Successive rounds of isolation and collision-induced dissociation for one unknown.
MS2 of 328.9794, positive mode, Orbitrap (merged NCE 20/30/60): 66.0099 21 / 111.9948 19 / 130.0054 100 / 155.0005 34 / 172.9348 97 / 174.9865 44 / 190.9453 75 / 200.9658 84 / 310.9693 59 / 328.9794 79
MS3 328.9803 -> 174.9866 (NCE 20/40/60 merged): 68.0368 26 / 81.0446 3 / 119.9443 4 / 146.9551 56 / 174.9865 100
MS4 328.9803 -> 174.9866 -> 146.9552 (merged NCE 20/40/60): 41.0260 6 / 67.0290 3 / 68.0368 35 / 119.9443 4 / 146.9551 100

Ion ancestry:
C11H11BrClN4O+ -(C6H3ClN2O)-> C5H8BrN2+ -(C2H4)-> C3H4BrN2+
Adduct: [M+H]+
Formula: C11H10BrClN4O
Smiles: CCn1ncc(Br)c1C(=O)Nc1ccc(Cl)cn1
